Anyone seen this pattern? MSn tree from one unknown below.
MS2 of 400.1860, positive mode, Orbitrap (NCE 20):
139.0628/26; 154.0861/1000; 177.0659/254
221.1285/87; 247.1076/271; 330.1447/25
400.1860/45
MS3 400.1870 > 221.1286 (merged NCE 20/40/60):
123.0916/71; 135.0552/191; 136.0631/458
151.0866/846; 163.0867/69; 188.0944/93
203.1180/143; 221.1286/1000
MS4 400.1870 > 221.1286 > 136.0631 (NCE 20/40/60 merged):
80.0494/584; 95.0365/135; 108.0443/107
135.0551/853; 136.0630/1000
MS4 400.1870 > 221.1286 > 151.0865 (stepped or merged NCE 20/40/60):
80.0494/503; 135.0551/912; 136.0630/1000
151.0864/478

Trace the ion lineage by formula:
C21H26N3O5+ -(C9H9NO3)-> C12H17N2O2+ -(C5H9O)-> C7H8N2O+
C21H26N3O5+ -(C9H9NO3)-> C12H17N2O2+ -(C4H6O)-> C8H11N2O+
Note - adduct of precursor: [M+H]+
What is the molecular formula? C21H25N3O5
SMILES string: COc1cccc(NC(=O)Nc2ccc3c(c2)N(C)C(=O)C(C)(C)CO3)c1OC
